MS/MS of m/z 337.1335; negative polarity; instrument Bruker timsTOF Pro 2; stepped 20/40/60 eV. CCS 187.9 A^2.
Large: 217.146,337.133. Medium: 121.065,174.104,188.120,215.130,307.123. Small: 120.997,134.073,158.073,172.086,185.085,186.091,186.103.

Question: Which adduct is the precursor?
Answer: [M-H]-
Question: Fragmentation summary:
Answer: 307.123 C14H19N4O2S-, 217.146 C12H17N4-, 215.130 C12H15N4-, 188.120 C11H14N3-, 174.104 C10H12N3-
Question: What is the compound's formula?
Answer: C15H22N4O3S
Question: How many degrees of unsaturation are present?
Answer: 7
Question: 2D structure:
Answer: O=S(=O)(C1COC1)N1CC(c2nc(C3CC3)n[nH]2)C(C2CC2)C1
Question: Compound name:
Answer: 3-cyclopropyl-5-[(3R,4R)-4-cyclopropyl-1-(oxetane-3-sulfonyl)pyrrolidin-3-yl]-1H-1,2,4-triazole
